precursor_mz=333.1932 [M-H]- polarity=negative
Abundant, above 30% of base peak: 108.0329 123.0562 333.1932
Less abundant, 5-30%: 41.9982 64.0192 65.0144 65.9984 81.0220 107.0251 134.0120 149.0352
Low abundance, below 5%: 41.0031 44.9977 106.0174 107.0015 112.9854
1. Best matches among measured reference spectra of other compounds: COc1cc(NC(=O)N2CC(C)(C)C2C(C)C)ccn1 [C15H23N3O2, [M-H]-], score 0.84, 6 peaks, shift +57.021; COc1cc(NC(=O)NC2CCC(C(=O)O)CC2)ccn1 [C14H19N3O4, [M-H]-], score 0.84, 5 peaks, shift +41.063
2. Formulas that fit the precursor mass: C17H26N4O3 (0.0 ppm), C11H27N8O2P (+3.0 ppm), C12H26F4N4O2 (+3.9 ppm); 11 CHNOPSFCl formulas within 5 ppm
3. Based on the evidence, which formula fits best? C17H26N4O3
4. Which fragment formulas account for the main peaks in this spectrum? 123.0562 C6H7N2O-, 108.0329 C5H4N2O-, 65.9984 C3NO-
5. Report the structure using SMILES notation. COc1cc(NC(=O)N2CCN(C3CCOCC3)CC2C)ccn1
6. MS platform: Orbitrap ID-X, MSn scans merged into one pseudo-MS2
7. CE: stepped or merged NCE 20/40/45/60
